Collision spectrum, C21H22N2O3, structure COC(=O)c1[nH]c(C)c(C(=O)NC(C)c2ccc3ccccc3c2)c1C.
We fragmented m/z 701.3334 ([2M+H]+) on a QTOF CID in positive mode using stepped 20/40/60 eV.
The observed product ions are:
tall [over 30%]: [155.0864 [C12H11+]; 351.1710 [C21H23N2O3+]]
medium [5 to 30%]: [165.0668 [C8H9N2O2+]; 197.0925 [C9H13N2O3+]]
short [up to 5%]: [180.0681]
